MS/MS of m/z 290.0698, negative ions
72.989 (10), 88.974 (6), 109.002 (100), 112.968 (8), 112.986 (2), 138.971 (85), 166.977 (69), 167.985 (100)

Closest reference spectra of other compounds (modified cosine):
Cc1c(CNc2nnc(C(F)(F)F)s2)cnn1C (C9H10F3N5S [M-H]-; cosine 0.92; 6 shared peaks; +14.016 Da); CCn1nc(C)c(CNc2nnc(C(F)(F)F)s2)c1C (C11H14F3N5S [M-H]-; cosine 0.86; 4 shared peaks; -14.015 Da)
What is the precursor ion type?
[M-H]-
MONOISOTOPIC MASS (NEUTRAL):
291.0766
Possible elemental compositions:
C13H14N3O3P (-0.7 ppm), C10H12F3N5S (+1.8 ppm), C15H17NOS2 (+6.6 ppm), C7H19ClN3O5P (+6.8 ppm); 43 CHNOPSFCl formulas within 10 ppm
Which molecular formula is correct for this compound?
C10H12F3N5S
Note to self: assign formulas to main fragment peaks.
167.985 C3HF3N3S-
Structural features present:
pyrazole; trifluoromethyl
Structure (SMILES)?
Cc1nn(C)c(C)c1CNc1nnc(C(F)(F)F)s1
Identify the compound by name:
5-(trifluoromethyl)-N-[(1,3,5-trimethyl-1H-pyrazol-4-yl)methyl]-1,3,4-thiadiazol-2-amine
Instrument:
Bruker timsTOF Pro 2
Energy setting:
40 eV
Collision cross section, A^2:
163.1
